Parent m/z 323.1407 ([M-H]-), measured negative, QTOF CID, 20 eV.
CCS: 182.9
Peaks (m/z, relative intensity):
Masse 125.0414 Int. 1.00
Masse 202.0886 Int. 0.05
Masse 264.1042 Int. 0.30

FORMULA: C16H21FN2O4
PRECURSOR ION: C16H20FN2O4-
SMILES: Cc1ccc(F)c(OCC(=O)N2CCCC(O)(CC(N)=O)C2)c1
